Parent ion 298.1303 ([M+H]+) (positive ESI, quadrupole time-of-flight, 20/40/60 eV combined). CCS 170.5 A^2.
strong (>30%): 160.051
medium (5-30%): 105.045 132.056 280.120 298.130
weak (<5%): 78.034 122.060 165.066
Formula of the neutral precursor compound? C15H15N5O2. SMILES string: COc1ccnc(CNC(=O)c2cnn3ccc(C)nc23)c1.
